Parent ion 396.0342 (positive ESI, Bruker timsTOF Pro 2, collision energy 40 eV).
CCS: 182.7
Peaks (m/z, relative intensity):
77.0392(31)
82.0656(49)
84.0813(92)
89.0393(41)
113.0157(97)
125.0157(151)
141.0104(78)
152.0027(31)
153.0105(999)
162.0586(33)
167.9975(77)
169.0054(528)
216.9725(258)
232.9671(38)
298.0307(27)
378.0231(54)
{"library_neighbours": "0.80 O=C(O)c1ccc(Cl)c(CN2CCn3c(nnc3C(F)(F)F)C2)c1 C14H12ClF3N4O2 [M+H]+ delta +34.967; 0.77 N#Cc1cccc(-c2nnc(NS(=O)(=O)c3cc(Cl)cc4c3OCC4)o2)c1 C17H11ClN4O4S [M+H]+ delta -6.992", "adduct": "[M+H]+", "neutral_mass": "395.0264", "formula": "C14H18ClNO6S2", "precursor_ion": "C14H19ClNO6S2+", "diagnostic_ions": "125.0157 = chlorobenzyl", "rdbe": "6", "smiles": "C1C(CS(C)(=O)=O)CCN1S(=O)(=O)c1cc(Cl)c(C)c(C(=O)O)c1"}
